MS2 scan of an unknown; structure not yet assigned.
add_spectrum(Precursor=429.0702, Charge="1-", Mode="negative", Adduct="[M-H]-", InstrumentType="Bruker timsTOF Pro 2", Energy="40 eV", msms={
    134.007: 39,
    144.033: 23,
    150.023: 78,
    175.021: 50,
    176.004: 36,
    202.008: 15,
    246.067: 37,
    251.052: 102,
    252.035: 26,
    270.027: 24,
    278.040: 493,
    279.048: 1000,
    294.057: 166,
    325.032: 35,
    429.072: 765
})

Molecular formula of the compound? C19H18N4O4S2. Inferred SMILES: O=S(=O)(c1cccc(C(=O)Nc2nc(-c3ccccn3)cs2)c1)N1CCOCC1.
